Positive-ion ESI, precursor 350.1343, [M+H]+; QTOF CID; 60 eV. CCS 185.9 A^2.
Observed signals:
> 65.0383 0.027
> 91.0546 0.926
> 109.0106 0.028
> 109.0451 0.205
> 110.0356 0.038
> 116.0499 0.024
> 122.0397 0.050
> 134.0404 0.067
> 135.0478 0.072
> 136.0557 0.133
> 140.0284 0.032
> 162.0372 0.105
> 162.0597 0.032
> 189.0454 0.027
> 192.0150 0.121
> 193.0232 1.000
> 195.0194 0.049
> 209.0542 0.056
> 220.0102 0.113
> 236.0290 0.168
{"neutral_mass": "349.1260", "precursor_ion": "C17H21FN3O2S+", "formula": "C17H20FN3O2S", "rdbe": "9", "name": "1-(4-fluorophenyl)-N-(4-hydroxycyclohexyl)-2-(methylsulfanyl)-1H-imidazole-5-carboxamide", "smiles": "CSc1ncc(C(=O)NC2CCC(O)CC2)n1-c1ccc(F)cc1"}
